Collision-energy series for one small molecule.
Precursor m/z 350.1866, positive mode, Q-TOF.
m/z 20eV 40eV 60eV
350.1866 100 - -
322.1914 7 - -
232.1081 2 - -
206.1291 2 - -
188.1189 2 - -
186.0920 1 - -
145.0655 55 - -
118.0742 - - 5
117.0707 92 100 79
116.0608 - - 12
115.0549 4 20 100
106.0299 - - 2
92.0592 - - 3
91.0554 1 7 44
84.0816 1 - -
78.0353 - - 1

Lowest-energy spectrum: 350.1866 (C21H24N3O2+) on top. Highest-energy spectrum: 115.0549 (C9H7+) on top.
{"adduct": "[M+H]+", "formula": "C21H23N3O2", "name": "N-[1-(1-phenylcyclopropanecarbonyl)piperidin-4-yl]pyridine-3-carboxamide", "smiles": "O=C(NC1CCN(C(=O)C2(c3ccccc3)CC2)CC1)c1cccnc1"}
